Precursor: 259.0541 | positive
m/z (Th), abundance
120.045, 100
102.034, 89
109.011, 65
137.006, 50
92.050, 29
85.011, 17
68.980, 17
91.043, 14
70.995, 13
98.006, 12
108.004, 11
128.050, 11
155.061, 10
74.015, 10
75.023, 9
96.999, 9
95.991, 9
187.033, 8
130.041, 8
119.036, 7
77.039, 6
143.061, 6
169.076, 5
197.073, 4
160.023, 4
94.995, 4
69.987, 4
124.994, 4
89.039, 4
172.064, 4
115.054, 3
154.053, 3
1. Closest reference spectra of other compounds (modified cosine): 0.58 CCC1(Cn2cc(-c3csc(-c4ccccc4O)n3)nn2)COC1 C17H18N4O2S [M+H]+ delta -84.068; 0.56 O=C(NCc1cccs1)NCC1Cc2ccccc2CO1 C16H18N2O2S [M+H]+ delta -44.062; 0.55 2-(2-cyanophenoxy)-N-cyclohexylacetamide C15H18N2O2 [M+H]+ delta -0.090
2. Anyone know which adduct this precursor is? [M+H]+
3. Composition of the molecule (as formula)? C13H10N2O2S
4. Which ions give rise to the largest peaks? 75.023 C6H3+, 74.015 C6H2+, 68.980 C3HS+
5. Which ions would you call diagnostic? 77.039 = phenyl
6. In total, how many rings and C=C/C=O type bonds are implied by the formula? 10
7. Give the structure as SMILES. Cc1oncc1-c1csc(-c2ccccc2O)n1
8. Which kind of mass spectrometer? Bruker timsTOF Pro 2
9. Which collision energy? 60 eV
10. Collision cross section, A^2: 155.2
